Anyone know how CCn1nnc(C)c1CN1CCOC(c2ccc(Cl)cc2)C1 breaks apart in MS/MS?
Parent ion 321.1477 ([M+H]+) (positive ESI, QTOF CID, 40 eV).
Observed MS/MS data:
84.0562	334
103.0552	222
112.0879	822
124.0881	226
125.0165	336
130.0661	238
139.0318	360
145.0898	214
180.0585	756
210.0690	999
CCS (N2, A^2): 181.1
